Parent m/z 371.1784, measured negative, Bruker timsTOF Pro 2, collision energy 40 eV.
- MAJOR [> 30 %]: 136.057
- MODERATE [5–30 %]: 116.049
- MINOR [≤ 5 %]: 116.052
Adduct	[M-H]-
Formula	C21H25FN2O3
Fragments	136.057 C8H7FN-, 116.049 C8H6N-
Smiles	COCc1cccc(C(=O)NCC(c2cccc(F)c2)N2CCOCC2)c1
